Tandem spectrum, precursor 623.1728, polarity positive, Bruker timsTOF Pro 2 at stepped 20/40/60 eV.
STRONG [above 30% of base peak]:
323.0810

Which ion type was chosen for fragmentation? [2M+Na]+
Neutral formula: C16H13FN2O3
